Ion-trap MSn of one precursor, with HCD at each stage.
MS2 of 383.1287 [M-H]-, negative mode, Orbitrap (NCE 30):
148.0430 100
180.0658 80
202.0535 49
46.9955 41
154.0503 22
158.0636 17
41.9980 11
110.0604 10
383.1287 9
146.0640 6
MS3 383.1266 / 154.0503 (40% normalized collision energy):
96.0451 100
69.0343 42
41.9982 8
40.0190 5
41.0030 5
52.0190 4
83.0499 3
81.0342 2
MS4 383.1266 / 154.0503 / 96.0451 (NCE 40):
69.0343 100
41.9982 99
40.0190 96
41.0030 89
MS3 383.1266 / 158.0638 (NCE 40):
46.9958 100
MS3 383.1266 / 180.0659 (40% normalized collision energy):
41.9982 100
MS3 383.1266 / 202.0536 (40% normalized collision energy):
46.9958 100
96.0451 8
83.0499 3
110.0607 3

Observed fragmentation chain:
C17H23N2O6S-, minus C10H15NO3S gives C7H8NO3-, minus C2H2O2 gives C5H6NO-
C17H23N2O6S-, minus C10H11NO5 gives C7H12NOS-
C17H23N2O6S-, minus C8H13NO3S gives C9H10NO3-
C17H23N2O6S-, minus C9H11NO3 gives C8H12NO3S-
Which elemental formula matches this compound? C17H24N2O6S. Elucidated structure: COc1ccc(C(=O)NCCC(=O)NC(CCSC)C(=O)O)cc1OC. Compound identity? N-((3,4-dimethoxyphenyl)carbonyl)-beta-alanylmethionine.
